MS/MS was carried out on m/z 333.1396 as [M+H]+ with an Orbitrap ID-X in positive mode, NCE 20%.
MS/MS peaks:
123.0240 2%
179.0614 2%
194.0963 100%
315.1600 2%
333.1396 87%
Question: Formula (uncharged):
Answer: C21H17FN2O
Question: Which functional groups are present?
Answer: amide; benzene ring; aryl fluoride
Question: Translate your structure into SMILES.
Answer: CC(=NNC(=O)c1cccc(F)c1)c1ccc(-c2ccccc2)cc1
